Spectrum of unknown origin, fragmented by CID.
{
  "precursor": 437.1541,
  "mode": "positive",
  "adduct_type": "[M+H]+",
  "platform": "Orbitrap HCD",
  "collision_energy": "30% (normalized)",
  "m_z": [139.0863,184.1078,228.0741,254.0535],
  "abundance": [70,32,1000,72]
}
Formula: C19H19F3N6O3
Smiles: O=C(NCC1CCCC12NC(=O)NC2=O)Nc1ccn(-c2cccc(C(F)(F)F)c2)n1
